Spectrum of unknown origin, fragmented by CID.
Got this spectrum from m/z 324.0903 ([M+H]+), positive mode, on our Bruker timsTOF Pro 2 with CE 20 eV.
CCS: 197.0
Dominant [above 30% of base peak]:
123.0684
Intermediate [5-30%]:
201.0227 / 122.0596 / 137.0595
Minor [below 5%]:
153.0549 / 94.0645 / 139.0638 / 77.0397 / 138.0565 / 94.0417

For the [M+H]+ case the neutral comes to 324.0903 - 1.0073 = 323.0830 Da.
Of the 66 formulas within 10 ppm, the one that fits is C15H17NO5S (+0.9 ppm, RDBE 8).
Candidate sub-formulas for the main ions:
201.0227 C8H9O4S+, loss of C7H9NO
137.0595 C8H9O2+, loss of C7H9NO3S
123.0684 C7H9NO+, loss of C8H9O4S
122.0596 C7H8NO+, loss of C8H10O4S
Rough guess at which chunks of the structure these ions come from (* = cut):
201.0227 *S(=O)(=O)c1ccc(OC)c(OC)c1
137.0595 *c1ccc(OC)c(OC)c1
123.0684 *Nc1ccc(C)c(O)c1
122.0596 *Nc1ccc(C)c(O)c1
Our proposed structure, COc1ccc(S(=O)(=O)Nc2ccc(C)c(O)c2)cc1OC, matches the formula C15H17NO5S.
Isomers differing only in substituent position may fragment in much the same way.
